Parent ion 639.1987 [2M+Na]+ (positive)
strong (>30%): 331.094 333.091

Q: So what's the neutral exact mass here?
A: 308.1040
Q: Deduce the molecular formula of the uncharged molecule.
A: C14H17ClN4O2
Q: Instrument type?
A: Bruker timsTOF Pro 2
Q: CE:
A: 20 eV
Q: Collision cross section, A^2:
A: 255.2
